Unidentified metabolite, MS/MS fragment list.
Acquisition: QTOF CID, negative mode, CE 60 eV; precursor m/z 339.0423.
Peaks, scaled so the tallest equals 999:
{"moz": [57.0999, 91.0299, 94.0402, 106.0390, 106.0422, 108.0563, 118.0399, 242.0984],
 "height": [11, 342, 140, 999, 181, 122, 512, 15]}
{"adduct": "[M-H]-", "formula": "C14H14Cl2N4O2", "smiles": "COC1CC(c2ncn[nH]2)N(C(=O)c2cccc(Cl)c2Cl)C1"}
